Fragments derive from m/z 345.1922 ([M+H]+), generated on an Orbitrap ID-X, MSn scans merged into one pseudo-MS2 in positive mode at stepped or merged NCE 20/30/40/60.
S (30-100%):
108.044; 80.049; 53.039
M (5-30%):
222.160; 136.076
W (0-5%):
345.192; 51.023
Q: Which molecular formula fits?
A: C18H24N4O3
Q: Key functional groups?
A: tertiary amine; urea; pyridine; pyrrolidine; furan
Q: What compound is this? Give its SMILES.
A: CCOc1ccc(CN2CCC(NC(=O)NCc3ccco3)C2)cn1
Q: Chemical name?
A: 3-{1-[(6-ETHOXYPYRIDIN-3-YL)METHYL]PYRROLIDIN-3-YL}-1-[(FURAN-2-YL)METHYL]UREA
